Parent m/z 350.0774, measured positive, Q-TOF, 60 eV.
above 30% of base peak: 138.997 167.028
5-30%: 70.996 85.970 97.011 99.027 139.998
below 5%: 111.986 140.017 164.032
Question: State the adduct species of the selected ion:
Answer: [M+H]+
Question: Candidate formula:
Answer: C16H13F2N3O2S
Question: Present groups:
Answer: amide; benzene ring; thiazole; aryl fluoride
Question: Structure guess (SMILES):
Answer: O=C(Nc1nc(C2CC2)cs1)C(=O)N1CCc2c(F)cc(F)cc21
